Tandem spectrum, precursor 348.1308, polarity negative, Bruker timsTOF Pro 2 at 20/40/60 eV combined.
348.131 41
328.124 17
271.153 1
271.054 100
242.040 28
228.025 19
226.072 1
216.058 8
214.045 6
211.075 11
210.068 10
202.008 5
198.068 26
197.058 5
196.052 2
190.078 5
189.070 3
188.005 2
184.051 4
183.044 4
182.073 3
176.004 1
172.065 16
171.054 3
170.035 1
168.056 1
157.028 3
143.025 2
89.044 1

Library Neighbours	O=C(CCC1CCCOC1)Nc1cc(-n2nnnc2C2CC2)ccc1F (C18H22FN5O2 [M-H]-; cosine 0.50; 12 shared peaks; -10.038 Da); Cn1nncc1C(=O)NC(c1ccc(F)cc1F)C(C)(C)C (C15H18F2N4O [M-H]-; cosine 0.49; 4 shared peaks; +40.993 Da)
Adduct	[M-H]-
Formula	C16H20FN5OS
Neutral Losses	FH (hydrogen fluoride) to 328.124
Groups	amide; thioether; benzene ring; aryl fluoride
Smiles	CC(C)(C)SCC(=O)Nc1cc(-n2nnnc2C2CC2)ccc1F
Name	2-(tert-butylsulfanyl)-N-[5-(5-cyclopropyl-1H-1,2,3,4-tetrazol-1-yl)-2-fluorophenyl]acetamide
